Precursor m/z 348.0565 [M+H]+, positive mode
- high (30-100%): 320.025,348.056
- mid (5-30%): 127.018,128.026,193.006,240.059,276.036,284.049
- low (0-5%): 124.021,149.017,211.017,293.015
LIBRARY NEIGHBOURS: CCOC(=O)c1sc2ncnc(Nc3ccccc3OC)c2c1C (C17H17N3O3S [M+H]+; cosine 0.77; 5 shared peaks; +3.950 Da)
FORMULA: C16H14ClN3O2S
SMILES: CCOC(=O)c1sc2ncnc(Nc3ccc(Cl)cc3)c2c1C
INSTRUMENT: Orbitrap ID-X
COLLISION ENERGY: merged NCE 20/45/60
